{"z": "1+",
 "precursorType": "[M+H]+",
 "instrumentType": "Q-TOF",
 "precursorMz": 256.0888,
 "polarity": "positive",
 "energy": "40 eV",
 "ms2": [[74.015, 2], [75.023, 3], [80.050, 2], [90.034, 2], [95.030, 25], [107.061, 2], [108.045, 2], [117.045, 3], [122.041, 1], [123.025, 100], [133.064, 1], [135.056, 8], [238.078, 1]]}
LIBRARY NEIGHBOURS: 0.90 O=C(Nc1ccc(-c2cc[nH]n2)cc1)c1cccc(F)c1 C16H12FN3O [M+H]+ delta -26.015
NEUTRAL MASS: 255.0808
FORMULA: C14H10FN3O
FRAGMENTS: 123.025 C7H4FO+; 95.030 C6H4F+; 75.023 C6H3+
GROUPS: amide, benzene ring, pyrazole, aryl fluoride
SMILES: c1cc2cn[nH]c2cc1NC(=O)c1ccccc1F
